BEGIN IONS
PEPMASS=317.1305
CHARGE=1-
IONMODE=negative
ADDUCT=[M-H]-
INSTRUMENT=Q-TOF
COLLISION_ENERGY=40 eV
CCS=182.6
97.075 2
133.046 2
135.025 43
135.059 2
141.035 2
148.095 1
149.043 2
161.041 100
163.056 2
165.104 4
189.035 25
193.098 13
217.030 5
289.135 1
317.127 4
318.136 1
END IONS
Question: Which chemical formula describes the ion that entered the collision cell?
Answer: C17H18FN2O3-
Question: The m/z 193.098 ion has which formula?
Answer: C10H13N2O2-
Question: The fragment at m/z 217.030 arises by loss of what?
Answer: C5H12N2
Question: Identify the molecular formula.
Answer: C17H19FN2O3
Question: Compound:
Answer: 1-{5-[(4-fluorophenoxy)methyl]furan-2-carbonyl}piperidin-3-amine
Question: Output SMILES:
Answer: NC1CCCN(C(=O)c2ccc(COc3ccc(F)cc3)o2)C1
